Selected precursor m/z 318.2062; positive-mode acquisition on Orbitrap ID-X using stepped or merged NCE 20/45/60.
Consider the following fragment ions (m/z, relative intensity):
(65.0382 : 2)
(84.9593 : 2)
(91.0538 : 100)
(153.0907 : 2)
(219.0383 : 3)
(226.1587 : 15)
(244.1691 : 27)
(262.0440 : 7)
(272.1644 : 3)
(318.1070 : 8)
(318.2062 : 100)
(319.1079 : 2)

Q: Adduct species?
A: [M+H]+
Q: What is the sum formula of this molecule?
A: C19H27NO3
Q: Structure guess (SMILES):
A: CCOC(=O)C12CCC(O)CC1CCN(Cc1ccccc1)C2
